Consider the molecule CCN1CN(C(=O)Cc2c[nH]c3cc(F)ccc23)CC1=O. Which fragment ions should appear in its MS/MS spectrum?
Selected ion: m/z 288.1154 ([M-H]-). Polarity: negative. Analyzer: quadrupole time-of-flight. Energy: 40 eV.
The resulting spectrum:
113.0715 / 0.06
113.0756 / 0.04
134.0417 / 0.31
144.0445 / 0.04
146.0402 / 0.53
148.0575 / 0.24
160.0569 / 1.00
162.0377 / 0.05
174.0349 / 0.04
175.0376 / 0.06
175.0441 / 0.40
217.0818 / 0.04
288.1156 / 0.06
